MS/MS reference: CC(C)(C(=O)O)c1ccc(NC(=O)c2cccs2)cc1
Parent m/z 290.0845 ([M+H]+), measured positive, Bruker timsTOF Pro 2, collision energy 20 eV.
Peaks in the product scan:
mass/charge | 110.990 | 135.081 | 204.049 | 244.079 | 290.085
INTENSITY | 13 | 7 | 33 | 100 | 88
annotation | C5H3OS+ | C9H11O+ | C11H10NOS+ | C14H14NOS+ | C15H16NO3S+
Ion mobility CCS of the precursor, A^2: 170.9
